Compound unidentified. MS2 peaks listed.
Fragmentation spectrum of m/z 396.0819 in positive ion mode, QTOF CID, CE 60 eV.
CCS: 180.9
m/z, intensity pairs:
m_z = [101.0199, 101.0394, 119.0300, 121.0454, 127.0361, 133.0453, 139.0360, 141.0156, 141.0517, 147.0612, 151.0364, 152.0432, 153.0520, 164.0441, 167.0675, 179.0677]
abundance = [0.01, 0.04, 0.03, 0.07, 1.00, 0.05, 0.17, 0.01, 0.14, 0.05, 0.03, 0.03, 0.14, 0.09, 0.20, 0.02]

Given [M+H]+, one obtains M = 396.0819 - 1.0073 = 395.0746 Da.
Mass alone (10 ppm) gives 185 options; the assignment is C19H16ClF2NO4, error +2.6 ppm, RDBE 11.
Candidate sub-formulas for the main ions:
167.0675 C10H9F2+, loss of C9H8ClNO4
153.0520 C9H7F2+, loss of C10H10ClNO4
141.0517 C8H7F2+, loss of C11H10ClNO4
139.0360 C8H5F2+, loss of C11H12ClNO4
127.0361 C7H5F2+, loss of C12H12ClNO4
Solution: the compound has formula C19H16ClF2NO4 and SMILES O=C(Nc1cc2c(cc1Cl)OCO2)C1(c2ccc(F)cc2F)CCOCC1.
